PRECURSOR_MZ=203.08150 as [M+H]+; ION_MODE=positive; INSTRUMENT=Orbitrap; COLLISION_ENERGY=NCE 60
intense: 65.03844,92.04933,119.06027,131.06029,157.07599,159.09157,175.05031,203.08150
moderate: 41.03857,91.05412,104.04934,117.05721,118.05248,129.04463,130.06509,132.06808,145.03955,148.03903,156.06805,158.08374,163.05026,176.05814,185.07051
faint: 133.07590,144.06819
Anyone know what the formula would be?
C11H10N2O2
Annotated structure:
O=C(O)c1ccc2nc3n(c2c1)CCC3
